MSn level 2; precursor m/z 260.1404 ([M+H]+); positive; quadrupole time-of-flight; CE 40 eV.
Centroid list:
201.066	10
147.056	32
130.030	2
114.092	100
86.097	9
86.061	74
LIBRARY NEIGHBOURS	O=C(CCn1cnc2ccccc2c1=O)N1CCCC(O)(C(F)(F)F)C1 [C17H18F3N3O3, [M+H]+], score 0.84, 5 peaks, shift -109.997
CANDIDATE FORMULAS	C14H17N3O2 (+4.0 ppm), C9H18ClN7 (+7.3 ppm), C9H17F4N3O (+9.1 ppm), C7H14FN9O (+10.0 ppm); 14 CHNOPSFCl formulas within 10 ppm
FORMULA	C14H17N3O2
PRECURSOR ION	C14H18N3O2+
NAME	N-ethyl-N-methyl-3-(4-oxo-3,4-dihydroquinazolin-3-yl)propanamide
SMILES	c1ccc2c(=O)n(CCC(=O)N(C)CC)cnc2c1
